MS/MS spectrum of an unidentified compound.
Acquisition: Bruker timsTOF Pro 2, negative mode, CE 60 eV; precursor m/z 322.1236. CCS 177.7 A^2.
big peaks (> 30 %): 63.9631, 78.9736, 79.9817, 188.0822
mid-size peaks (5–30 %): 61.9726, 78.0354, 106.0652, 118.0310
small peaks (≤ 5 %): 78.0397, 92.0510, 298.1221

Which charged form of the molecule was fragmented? [M-H]-
Anyone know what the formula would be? C15H21N3O3S
Substructures: lactam, sulfonamide, pyridine
What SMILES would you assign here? CN1C(=O)CC(NS(=O)(=O)CCC2CC2)C1c1cccnc1
